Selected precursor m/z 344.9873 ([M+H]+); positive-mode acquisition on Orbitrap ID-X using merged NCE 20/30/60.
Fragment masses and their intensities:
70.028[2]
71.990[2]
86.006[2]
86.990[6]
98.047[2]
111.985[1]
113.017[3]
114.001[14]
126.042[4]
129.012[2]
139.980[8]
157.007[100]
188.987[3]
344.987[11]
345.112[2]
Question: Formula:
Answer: C13H10Cl2N2O3S
Question: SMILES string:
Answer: c1cc(C(=O)CSCc2cc(=O)[nH]c(=O)[nH]2)c(Cl)cc1Cl
